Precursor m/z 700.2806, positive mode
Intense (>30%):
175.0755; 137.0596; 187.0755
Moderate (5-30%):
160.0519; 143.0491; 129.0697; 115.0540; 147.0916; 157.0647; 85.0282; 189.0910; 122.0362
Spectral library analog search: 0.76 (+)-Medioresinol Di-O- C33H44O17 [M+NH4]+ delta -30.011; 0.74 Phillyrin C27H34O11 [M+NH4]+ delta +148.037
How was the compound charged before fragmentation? [M+NH4]+
Which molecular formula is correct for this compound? C32H42O16
To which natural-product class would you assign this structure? Shikimates and Phenylpropanoids > Lignans > Furofuranoid lignans
Assigned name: Pinoresinol diglucoside
Write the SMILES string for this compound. COc1cc(C2OCC3C(c4ccc(OC5OC(CO)C(O)C(O)C5O)c(OC)c4)OCC23)ccc1OC1OC(CO)C(O)C(O)C1O
MS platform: Orbitrap ID-X
Which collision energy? NCE 60
